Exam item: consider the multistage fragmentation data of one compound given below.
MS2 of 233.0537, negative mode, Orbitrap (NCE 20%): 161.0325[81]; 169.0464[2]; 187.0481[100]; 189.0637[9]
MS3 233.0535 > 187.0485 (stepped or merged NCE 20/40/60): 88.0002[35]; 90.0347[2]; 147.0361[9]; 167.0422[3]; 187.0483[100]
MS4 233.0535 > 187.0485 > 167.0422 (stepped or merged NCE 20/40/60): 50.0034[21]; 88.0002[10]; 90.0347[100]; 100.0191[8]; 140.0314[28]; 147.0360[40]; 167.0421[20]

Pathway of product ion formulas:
C9H8F3N2O2- -(CH2O2)-> C8H6F3N2- -(FH)-> C8H5F2N2-
{"adduct": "[M-H]-", "formula": "C9H9F3N2O2", "smiles": "O=C(O)C1CCCn2cc(C(F)(F)F)nc21"}
